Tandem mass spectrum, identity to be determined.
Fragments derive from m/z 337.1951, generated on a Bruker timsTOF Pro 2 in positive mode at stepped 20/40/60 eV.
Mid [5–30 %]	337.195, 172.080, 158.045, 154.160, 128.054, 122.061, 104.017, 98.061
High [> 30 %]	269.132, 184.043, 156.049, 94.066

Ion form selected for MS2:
[M+H]+
Monoisotopic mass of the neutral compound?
336.1871
Molecular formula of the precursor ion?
C18H29N2O2S+
Exercise: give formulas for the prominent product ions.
269.132 C13H21N2O2S+, 184.043 C8H10NO2S+, 156.049 C7H10NOS+, 128.054 C6H10NS+, 94.066 C6H8N+
Which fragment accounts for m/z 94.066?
C6H8N+
Loss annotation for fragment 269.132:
C5H8
Formula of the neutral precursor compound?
C18H28N2O2S
Anyone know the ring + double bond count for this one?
6
Does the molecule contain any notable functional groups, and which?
amide, lactam, thioether
Which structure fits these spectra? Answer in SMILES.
C1CCCC1N(C(=O)C1CSC2(C)CCC(=O)N12)C1CCCC1
